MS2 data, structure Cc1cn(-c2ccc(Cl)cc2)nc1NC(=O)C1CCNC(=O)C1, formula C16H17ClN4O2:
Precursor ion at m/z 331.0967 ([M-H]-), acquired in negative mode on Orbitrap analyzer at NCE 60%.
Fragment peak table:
41.0141:4 41.9981:100[CNO-] 94.0295:5[C5H4NO-] 96.0452:14[C5H6NO-] 117.0456:51 124.0402:13[C6H6NO2-] 126.0116:5 166.0622:16 191.0383:7[C10H8ClN2-] 205.0414:6 206.0493:22[C10H9ClN3-]
